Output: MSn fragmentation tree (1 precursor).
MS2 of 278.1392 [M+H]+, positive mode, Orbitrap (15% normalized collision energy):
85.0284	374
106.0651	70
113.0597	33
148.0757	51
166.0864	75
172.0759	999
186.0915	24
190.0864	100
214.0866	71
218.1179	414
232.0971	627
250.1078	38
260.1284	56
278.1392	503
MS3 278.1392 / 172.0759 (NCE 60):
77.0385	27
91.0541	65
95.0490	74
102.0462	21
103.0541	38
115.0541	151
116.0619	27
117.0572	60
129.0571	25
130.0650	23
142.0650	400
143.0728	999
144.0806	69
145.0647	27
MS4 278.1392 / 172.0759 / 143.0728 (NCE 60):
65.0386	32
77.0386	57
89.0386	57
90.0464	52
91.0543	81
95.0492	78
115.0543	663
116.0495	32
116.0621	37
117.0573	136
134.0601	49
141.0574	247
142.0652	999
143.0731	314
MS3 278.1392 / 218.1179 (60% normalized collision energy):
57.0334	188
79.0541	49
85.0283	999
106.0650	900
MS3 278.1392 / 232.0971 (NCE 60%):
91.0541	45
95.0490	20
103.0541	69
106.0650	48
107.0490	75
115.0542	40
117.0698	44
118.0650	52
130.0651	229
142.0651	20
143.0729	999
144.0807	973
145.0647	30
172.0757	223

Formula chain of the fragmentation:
C15H20NO4+, minus C4H10O3 gives C11H10NO+, minus CHO gives C10H9N+
C15H20NO4+, minus C2H4O2 gives C13H16NO2+
C15H20NO4+, minus C2H6O gives C13H14NO3+
Question: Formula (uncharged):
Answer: C15H19NO4
Question: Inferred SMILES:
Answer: O(CC)C1CC1C(=O)Nc1ccc(CCC(=O)O)cc1
